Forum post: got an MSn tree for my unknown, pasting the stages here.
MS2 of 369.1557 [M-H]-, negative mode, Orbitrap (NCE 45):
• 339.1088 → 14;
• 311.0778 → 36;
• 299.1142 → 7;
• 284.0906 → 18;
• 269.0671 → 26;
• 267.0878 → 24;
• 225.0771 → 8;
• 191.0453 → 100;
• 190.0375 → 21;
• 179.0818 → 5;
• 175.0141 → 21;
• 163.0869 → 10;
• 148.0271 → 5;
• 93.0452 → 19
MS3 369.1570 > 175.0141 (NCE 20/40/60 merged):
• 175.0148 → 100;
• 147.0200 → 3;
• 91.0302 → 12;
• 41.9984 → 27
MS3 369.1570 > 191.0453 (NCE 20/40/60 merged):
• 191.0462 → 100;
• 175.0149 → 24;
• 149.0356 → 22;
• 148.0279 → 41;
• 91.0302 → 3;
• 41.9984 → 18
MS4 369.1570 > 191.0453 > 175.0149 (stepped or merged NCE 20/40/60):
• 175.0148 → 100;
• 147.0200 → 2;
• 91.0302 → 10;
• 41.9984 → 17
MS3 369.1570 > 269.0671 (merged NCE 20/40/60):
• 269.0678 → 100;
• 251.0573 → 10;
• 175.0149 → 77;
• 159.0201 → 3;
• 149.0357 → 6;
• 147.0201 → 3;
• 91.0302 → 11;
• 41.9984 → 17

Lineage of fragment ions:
C19H21N4O4- -(C10H14N2O)-> C9H7N2O3- -(CH4)-> C8H3N2O3-
What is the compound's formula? C19H22N4O4. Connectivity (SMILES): C(C)(=O)Nc1ccc(OC)c(NC(=O)c2ccnc(NC(=O)C(C)C)c2)c1.
